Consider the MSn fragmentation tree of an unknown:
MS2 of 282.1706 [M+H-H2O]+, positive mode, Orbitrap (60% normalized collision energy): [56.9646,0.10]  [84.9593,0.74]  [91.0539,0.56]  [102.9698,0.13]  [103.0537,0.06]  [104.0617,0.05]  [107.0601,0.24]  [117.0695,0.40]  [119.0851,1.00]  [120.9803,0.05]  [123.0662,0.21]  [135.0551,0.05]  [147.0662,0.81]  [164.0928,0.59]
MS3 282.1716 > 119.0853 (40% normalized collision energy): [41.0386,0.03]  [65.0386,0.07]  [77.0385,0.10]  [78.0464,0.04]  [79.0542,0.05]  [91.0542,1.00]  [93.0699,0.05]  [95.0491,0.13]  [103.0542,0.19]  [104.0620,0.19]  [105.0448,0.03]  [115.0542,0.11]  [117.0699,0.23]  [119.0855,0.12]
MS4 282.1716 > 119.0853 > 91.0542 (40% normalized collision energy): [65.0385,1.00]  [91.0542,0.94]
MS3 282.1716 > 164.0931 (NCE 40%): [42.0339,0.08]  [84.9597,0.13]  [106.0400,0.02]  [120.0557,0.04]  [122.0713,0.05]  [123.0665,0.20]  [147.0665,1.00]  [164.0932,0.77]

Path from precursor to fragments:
C16H20N5+ -(C9H10)-> C7H10N5+
Question: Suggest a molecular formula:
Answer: C16H21N5O
Question: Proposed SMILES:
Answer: Cn1ccc(-c2[nH]ncc2C(=O)NC2CC23CCCCC3)n1
